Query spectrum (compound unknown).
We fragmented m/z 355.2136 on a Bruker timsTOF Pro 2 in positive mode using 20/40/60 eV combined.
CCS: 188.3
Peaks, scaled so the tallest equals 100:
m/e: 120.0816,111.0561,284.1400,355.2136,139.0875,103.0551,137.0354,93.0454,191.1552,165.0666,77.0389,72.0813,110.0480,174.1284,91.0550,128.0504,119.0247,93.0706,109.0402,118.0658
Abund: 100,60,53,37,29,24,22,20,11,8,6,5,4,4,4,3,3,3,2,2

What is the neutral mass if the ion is [M+H]+? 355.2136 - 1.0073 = 354.2063 Da.
Formula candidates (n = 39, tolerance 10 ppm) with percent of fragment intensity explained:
C17H27FN4O3 -1.1 ppm, 85%
C20H26N4O2 +2.1 ppm, 100%
C13H23FN10O +6.5 ppm, 92%
The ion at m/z 137.0354 discriminates the candidates: C20H26N4O2 gives C6H5N2O2+, while C13H23FN10O offers no subformula.
Assigned: C20H26N4O2; ppm error +2.1; rings + double bonds 10.
Interpreting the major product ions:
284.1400 C16H18N3O2+, loss of pyrrolidine (C4H9N)
191.1552 C12H19N2+, loss of C8H8N2O2
165.0666 C8H9N2O2+, loss of C12H18N2
139.0875 C7H11N2O+, loss of C13H16N2O
137.0354 C6H5N2O2+, loss of C14H22N2
120.0816 C8H10N+, loss of C12H17N3O2
111.0561 C5H7N2O+, loss of C15H20N2O
103.0551 C8H7+, loss of C12H20N4O2
93.0454 C5H5N2+, loss of C15H22N2O2
Here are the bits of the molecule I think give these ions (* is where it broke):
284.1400 *C(CNC(=O)Nc1cccnc1OCC)c1ccccc1
191.1552 *NCC(c1ccccc1)N1CCCC1
165.0666 *C(=O)Nc1cccnc1OCC
139.0875 *Nc1cccnc1OCC
Conclusion: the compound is CCOc1ncccc1NC(=O)NCC(c1ccccc1)N1CCCC1, formula C20H26N4O2.
